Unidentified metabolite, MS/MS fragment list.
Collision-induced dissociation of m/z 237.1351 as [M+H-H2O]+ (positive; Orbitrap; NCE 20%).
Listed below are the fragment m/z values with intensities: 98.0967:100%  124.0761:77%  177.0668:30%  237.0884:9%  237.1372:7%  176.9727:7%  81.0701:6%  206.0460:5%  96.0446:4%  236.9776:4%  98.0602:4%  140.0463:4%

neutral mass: 254.1379
precursor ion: C11H17N4O2+
formula: C11H18N4O3
smiles: C1CCN(C(=O)NCc2noc(C)n2)CC1(C)O
